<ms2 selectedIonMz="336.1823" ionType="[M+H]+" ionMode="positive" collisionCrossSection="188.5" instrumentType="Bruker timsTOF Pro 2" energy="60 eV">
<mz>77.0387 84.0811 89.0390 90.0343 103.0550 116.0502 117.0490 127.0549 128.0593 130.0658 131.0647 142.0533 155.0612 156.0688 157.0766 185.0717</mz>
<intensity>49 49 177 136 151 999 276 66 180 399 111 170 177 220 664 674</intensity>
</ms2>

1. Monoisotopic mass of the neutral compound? 335.1746
2. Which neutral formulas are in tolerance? C19H21N5O (+1.2 ppm), C15H26FNO6 (+1.8 ppm), C15H29NO5S (-4.8 ppm); 29 CHNOPSFCl formulas within 10 ppm
3. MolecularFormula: C19H21N5O
4. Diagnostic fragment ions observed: 84.0811 = tetrahydropyridinium (piperidine type), 77.0387 = phenyl
5. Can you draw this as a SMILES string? Cc1ccnn1-c1ccc(C(=O)N2CCCCC2c2ncc[nH]2)cc1
